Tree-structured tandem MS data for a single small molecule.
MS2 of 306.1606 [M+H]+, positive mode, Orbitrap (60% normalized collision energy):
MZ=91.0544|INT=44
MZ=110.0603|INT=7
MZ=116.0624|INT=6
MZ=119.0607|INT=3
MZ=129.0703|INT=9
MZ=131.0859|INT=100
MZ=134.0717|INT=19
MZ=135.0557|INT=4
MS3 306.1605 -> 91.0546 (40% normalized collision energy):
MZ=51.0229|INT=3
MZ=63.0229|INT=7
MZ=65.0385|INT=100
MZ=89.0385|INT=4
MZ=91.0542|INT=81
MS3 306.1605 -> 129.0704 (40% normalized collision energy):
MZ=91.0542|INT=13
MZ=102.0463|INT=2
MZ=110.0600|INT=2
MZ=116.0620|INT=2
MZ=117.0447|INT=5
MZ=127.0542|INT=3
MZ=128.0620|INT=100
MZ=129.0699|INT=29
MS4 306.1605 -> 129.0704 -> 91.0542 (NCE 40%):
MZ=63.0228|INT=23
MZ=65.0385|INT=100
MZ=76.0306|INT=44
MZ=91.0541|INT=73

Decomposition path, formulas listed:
C19H20N3O+ -(C12H13N3O)-> C7H7+
C19H20N3O+ -(C9H11N3O)-> C10H9+ -(C3H2)-> C7H7+
formula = C19H19N3O
smiles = Cc1cccnc1-c1noc(CC2CCCc3ccccc32)n1
